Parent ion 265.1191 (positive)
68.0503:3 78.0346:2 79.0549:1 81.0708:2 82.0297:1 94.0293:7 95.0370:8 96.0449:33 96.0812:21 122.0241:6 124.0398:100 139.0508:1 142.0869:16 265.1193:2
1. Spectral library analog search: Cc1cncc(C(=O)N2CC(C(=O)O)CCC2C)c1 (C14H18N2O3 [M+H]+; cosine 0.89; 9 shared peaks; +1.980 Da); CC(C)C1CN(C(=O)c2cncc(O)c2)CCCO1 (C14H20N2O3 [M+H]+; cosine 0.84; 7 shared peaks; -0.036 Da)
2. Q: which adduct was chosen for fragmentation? [M+H]+
3. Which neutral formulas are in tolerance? C10H17FN2O5 (-1.2 ppm), C13H16N2O4 (+3.1 ppm), C11H13FN6O (-6.3 ppm); 18 CHNOPSFCl formulas within 10 ppm
4. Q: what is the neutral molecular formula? C13H16N2O4
5. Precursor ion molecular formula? C13H17N2O4+
6. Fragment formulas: 142.0869 C7H12NO2+, 124.0398 C6H6NO2+, 96.0812 C6H10N+, 96.0449 C5H6NO+, 95.0370 C5H5NO+
7. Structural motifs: carboxylic acid, amide, pyridine, piperidine
8. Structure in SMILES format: CC1CC(C(=O)O)CCN1C(=O)c1cncc(O)c1
9. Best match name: rac-(2R,4R)-1-(5-hydroxypyridine-3-carbonyl)-2-methylpiperidine-4-carboxylic acid
10. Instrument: Bruker timsTOF Pro 2
11. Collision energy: 40 eV
